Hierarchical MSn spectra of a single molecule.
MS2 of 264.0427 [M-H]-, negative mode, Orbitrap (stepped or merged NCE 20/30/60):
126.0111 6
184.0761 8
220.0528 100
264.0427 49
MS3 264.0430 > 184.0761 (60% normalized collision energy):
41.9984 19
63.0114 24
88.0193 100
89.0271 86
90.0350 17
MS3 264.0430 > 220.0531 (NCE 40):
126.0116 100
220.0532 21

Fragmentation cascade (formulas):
C13H11ClNO3- -(CHClO2)-> C12H10NO-
C13H11ClNO3- -(CO2)-> C12H11ClNO-
FORMULA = C13H12ClNO3
SMILES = O=C(O)c1cc(Cl)cc(NC(=O)C2CC=CC2)c1
